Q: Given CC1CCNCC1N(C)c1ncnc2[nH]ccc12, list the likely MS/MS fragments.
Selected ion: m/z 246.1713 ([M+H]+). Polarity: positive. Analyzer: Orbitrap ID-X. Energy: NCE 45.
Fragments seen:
high: m/z 98.096,149.082
mid: m/z 56.049,69.070,246.171
low: m/z 42.034,70.065,173.082
